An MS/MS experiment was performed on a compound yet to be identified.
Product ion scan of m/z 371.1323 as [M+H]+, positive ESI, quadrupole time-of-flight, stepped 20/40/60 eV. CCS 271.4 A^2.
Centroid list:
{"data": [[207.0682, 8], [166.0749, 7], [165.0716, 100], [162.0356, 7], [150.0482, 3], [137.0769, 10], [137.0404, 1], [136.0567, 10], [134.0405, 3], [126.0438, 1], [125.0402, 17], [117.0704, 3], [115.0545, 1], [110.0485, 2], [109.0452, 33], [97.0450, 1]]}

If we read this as [M+H]+, the neutral should be 371.1323 - 1.0073 = 370.1250 Da.
Accurate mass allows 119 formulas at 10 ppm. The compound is C19H16F2N4O2 (+2.4 ppm, 13 rings plus double bonds).
Consistent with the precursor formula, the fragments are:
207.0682 C9H8FN4O+, loss of C10H9FO
134.0405 C8H5FN+, loss of C11H12FN3O2
125.0402 C7H6FO+, loss of C12H11FN4O
109.0452 C7H6F+, loss of C12H11FN4O2; fluorobenzyl
Fragment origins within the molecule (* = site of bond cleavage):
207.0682 *NC(=O)c1cn(-c2ccc(F)cc2)nn1
125.0402 *COc1cc(F)ccc1*
Our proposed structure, O=C(NC1CCCOc2cc(F)ccc21)c1cn(-c2ccc(F)cc2)nn1, matches the formula C19H16F2N4O2.
